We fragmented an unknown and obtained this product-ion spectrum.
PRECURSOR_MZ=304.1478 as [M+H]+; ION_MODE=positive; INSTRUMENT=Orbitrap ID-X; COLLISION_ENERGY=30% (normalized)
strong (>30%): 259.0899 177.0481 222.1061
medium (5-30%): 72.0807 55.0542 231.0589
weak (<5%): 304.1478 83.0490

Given [M+H]+, one obtains M = 304.1478 - 1.0073 = 303.1405 Da.
Accurate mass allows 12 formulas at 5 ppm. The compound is C16H21N3OS (0.0 ppm, 8 rings plus double bonds).
Explained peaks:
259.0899 C14H15N2OS+, loss of dimethylamine or ethylamine (C2H7N)
222.1061 C11H16N3S+, loss of C5H6O
177.0481 C9H9N2S+, loss of C7H13NO
72.0807 C4H10N+, loss of C12H12N2OS
55.0542 C4H7+, loss of C12H15N3OS
Substructures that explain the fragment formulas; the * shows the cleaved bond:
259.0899 *CCN(C(=O)C1CCC1)c1nc2ccccc2s1
222.1061 *N(CCN(C)C)c1nc2ccccc2s1
177.0481 *CCN(*)c1nc2ccccc2s1
72.0807 *CCN(C)C
All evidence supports C16H21N3OS with the connectivity CN(C)CCN(C(=O)C1CCC1)c1nc2ccccc2s1.
